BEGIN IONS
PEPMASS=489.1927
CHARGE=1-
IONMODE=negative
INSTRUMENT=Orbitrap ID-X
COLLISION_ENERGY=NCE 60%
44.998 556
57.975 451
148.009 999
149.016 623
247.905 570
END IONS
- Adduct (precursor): [M+HCOO]-
- Determine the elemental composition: C21H28N6O3S
- Assigned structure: CCn1c(C2CCN(C(=O)c3sc(-n4cccc4)nc3C)CC2)nn(CCOC)c1=O
